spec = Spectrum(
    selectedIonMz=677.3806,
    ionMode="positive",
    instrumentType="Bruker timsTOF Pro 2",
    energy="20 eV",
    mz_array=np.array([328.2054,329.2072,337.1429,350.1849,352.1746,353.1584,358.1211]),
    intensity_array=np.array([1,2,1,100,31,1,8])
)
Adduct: [2M+Na]+
Formula: C19H25N3O2
